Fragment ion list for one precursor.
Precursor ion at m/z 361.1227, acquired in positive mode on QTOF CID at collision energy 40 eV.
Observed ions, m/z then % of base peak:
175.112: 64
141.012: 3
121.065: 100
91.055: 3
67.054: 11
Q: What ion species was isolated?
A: [M+H]+
Q: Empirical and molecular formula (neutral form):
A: C18H20N2O4S
Q: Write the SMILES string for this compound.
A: COc1cccc(C2(C(=O)NCc3nc(C(=O)O)cs3)CCCC2)c1
